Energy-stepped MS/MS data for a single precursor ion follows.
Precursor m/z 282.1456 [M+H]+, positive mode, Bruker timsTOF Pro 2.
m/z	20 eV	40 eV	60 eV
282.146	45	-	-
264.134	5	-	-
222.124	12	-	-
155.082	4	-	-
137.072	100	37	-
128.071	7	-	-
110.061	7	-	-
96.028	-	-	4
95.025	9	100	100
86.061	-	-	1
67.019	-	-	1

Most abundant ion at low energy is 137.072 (C7H9N2O+); at high energy it is 95.025 (C4H3N2O+).
{"fragments": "222.124 C11H16N3O2+, 137.072 C7H9N2O+, 95.025 C4H3N2O+", "formula": "C13H19N3O4", "smiles": "CC(C)n1ccc(C(=O)N2CCOC(CC(=O)O)C2)n1"}
